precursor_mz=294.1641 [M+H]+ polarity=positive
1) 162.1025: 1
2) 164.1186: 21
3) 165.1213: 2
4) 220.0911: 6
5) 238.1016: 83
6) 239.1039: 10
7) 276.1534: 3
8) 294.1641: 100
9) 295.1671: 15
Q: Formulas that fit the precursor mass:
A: C15H23N3OS (+2.2 ppm), C20H20FN (-3.9 ppm), C12H21F2N3O3 (+5.9 ppm), C12H27N3OS2 (-9.3 ppm); 18 CHNOPSFCl formulas within 10 ppm
Q: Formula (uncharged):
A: C15H23N3OS
Q: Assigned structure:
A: C1CCN(c2ncccc2NC(=O)CSC(C)(C)C)C1
Q: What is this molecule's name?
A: 2-(tert-butylsulfanyl)-N-[2-(pyrrolidin-1-yl)pyridin-3-yl]acetamide
Q: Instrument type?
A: Bruker timsTOF Pro 2
Q: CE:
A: 20 eV
Q: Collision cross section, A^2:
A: 173.9
